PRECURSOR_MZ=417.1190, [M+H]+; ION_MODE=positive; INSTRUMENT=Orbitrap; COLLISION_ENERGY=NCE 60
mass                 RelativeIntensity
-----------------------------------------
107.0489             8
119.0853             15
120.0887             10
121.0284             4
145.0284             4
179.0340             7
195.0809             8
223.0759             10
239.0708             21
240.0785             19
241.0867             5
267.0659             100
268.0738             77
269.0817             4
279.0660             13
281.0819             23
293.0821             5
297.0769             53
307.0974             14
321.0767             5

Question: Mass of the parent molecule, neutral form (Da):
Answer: 416.1107
Question: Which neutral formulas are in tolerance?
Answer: C22H24O4S2 (+0.3 ppm), C21H20O9 (+2.4 ppm), C13H24F4O8S (-2.6 ppm), C20H21N2O6P (-4.8 ppm), C15H21N4O8P (+4.9 ppm); 113 CHNOPSFCl formulas within 5 ppm
Question: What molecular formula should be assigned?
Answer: C21H20O9
Question: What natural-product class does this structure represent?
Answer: Shikimates and Phenylpropanoids > Isoflavonoids > Isoflavones
Question: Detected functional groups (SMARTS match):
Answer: phenol; alcohol; benzene ring
Question: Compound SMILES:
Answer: O=c1c(-c2ccc(O)cc2)coc2c(C3OC(CO)C(O)C(O)C3O)c(O)ccc12
Question: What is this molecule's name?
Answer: Puerarin
Question: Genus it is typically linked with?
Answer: Pueraria
